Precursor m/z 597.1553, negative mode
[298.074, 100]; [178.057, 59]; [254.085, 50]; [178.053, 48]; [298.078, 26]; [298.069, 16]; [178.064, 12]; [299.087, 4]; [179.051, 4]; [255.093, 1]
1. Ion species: [2M-H]-
2. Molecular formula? C13H17NO5S
3. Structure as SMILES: CCC1CN(S(=O)(=O)c2cccc(C(=O)O)c2)CCO1
4. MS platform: Bruker timsTOF Pro 2
5. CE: 20/40/60 eV combined
6. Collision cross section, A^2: 231.3
